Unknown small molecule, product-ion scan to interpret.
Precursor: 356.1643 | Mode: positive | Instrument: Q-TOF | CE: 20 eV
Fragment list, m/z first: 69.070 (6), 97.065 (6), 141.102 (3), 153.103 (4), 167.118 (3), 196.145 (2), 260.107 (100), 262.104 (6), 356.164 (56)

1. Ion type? [M+H]+
2. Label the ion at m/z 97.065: C6H9O+
3. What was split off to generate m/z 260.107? C6H8O
4. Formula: C16H25N3O4S
5. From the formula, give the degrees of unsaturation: 6
6. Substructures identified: amide; sulfonamide
7. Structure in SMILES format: CC(C)c1cc(CNS(=O)(=O)C2CN(C(=O)C3CCCC3)C2)on1
